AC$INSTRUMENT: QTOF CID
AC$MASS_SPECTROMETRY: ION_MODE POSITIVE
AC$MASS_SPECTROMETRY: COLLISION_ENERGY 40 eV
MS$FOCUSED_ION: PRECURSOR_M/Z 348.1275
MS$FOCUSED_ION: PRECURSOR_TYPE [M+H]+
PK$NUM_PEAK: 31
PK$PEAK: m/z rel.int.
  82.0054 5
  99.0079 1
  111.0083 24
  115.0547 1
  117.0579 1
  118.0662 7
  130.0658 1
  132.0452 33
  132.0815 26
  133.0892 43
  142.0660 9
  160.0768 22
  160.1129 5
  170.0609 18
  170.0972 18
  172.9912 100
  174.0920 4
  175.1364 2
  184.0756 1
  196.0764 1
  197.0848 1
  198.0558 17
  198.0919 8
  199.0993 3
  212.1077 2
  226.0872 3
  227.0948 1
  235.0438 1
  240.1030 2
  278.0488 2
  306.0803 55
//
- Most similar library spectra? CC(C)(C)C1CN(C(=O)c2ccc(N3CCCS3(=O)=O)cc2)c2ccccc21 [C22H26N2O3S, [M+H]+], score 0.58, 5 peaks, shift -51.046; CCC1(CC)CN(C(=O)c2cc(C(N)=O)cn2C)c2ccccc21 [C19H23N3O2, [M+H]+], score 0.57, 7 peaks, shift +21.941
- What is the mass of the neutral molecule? 347.1191
- Which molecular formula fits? C18H21NO4S
- Main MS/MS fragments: 306.0803 C15H16NO4S+; 172.9912 C6H5O4S+; 133.0892 C9H11N+; 132.0815 C9H10N+; 132.0452 C8H6NO+
- Which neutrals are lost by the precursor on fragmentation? C3H6 (propene) to 306.0803
- Proposed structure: CC(C)c1ccc2c(c1)CCCN2C(=O)c1ccc(S(C)(=O)=O)o1
